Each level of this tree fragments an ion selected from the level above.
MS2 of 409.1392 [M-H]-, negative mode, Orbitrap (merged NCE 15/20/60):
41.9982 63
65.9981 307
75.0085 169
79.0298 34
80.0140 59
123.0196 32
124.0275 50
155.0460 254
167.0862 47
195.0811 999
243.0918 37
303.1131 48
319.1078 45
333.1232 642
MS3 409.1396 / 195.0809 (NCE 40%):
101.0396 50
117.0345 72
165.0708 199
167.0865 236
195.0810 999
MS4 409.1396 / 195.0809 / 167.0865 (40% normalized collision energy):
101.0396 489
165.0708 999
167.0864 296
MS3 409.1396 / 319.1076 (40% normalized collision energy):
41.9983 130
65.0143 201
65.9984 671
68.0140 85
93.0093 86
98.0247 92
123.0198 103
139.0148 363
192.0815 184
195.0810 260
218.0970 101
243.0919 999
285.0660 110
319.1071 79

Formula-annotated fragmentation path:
C22H21N2O6-, minus C8H10N2O5 gives C14H11O-, minus CO gives C13H11-
C22H21N2O6-, minus C3H6O3 gives C19H15N2O3-
- Identify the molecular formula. C22H22N2O6
- Class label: Benzene and substituted derivatives / Diphenylmethanes
- In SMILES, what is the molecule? COc1cc(OC)nc(OC(C(=O)O)C(OC)(c2ccccc2)c2ccccc2)n1
- What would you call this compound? Darusentan
